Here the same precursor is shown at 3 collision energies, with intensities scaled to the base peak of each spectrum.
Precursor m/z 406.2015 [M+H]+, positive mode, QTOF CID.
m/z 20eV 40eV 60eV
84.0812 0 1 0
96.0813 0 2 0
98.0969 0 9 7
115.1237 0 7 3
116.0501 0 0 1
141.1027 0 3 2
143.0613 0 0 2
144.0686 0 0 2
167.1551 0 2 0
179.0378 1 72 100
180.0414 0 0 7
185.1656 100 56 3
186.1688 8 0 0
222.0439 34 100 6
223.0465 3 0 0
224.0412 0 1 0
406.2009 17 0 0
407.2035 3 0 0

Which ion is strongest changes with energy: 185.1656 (C10H21N2O+) at the low end, 179.0378 (C9H8ClN2+) at the high end.
- For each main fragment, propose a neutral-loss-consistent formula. 222.0439 C10H9ClN3O+; 185.1656 C10H21N2O+; 179.0378 C9H8ClN2+
- Composition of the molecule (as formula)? C20H28ClN5O2
- Elucidated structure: CCCC(=O)NCC1CCCN(C(=O)NCc2nc3cccc(Cl)c3n2C)C1
